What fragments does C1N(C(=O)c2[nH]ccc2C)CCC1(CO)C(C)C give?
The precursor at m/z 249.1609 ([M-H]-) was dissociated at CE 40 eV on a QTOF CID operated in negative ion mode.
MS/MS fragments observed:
strong (>30%): 80.051 [C5H6N-] 105.046 [C6H5N2-] 123.056 [C6H7N2O-]
medium (5-30%): 219.151 [C13H19N2O-] 249.162 [C14H21N2O2-]
weak (<5%): 135.055 [C7H7N2O-] 149.070 247.146
CCS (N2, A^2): 160.3
